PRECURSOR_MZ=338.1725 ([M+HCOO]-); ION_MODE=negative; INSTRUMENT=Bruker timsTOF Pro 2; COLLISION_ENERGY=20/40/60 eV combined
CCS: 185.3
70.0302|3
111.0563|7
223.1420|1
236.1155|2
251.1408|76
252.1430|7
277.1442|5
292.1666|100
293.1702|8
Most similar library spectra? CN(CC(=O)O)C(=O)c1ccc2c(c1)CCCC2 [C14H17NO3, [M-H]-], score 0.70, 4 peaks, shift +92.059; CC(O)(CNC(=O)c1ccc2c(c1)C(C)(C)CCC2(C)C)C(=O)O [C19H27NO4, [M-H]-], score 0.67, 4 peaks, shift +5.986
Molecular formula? C15H23N3O3
What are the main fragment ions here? 292.1666 C15H22N3O3-, 251.1408 C13H19N2O3-, 111.0563 C5H7N2O-
Propose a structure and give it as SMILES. Cc1noc(C)c1NC(=O)NC1CCOC2(CCCC2)C1
